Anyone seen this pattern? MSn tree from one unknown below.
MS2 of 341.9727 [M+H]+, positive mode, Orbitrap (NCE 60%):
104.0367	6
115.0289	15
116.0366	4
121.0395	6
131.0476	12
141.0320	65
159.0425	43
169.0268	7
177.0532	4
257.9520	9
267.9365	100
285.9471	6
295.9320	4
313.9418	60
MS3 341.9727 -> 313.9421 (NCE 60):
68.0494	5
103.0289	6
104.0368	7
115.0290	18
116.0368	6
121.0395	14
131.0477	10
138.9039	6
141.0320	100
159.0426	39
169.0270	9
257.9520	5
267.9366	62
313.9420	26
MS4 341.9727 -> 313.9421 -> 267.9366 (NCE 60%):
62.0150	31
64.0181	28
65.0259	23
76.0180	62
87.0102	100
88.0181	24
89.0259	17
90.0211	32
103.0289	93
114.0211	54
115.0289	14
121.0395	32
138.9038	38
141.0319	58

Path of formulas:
C11H9IN3O2+ -(C2H4)-> C9H5IN3O2+ -(CH2O2)-> C8H3IN3+
Q: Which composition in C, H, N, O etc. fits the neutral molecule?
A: C11H8IN3O2
Q: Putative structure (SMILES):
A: CCOC(=O)c1nc2c(C#N)cccn2c1I
